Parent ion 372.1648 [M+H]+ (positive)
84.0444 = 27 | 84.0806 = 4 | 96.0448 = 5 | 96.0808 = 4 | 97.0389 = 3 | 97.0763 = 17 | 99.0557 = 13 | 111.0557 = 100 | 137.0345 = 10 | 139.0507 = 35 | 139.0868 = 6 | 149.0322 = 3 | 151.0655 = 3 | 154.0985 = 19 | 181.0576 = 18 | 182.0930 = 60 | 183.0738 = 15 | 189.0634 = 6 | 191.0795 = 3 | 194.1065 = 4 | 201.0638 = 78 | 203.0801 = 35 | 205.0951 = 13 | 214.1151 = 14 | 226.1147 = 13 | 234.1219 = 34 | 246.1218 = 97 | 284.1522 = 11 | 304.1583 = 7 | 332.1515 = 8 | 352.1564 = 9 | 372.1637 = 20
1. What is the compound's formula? C16H20F3N5O2
2. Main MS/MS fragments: 246.1218 C11H15F3N3+; 203.0801 C9H10F3N2+; 201.0638 C9H8F3N2+; 182.0930 C8H12N3O2+; 111.0557 C5H7N2O+
3. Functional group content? amide, tertiary amine, imidazole, trifluoromethyl
4. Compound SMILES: Cc1cc(NC(=O)CN(C)CC2CCc3nc(C(F)(F)F)cn3C2)no1
5. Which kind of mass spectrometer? Bruker timsTOF Pro 2
6. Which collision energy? 40 eV
7. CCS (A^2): 174.4
